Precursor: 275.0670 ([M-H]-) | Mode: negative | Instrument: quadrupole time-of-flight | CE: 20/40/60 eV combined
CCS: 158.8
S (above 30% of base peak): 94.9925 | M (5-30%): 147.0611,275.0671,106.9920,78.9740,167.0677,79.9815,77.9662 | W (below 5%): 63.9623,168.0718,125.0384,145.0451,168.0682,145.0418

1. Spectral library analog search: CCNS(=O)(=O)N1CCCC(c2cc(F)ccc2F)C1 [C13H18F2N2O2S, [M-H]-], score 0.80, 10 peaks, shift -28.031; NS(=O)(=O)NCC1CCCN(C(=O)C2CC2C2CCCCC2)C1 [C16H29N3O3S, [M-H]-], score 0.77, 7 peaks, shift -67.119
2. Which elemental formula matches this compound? C11H14F2N2O2S
3. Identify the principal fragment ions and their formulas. 147.0611 C10H8F-, 106.9920 CH3N2O2S-, 94.9925 H3N2O2S-
4. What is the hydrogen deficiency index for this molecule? 5
5. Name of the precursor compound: 3-(2,5-difluorophenyl)piperidine-1-sulfonamide
6. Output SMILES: NS(=O)(=O)N1CCCC(c2cc(F)ccc2F)C1
